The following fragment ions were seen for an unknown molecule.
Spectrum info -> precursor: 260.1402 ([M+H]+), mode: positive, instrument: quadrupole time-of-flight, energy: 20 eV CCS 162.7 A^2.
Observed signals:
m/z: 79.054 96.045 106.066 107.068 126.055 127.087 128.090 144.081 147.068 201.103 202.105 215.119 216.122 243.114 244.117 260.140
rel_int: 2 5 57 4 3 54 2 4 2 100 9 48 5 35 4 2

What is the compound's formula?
C14H17N3O2
Q: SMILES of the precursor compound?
O=C(C(N)c1ccccc1)N(C)Cc1cc(C)on1
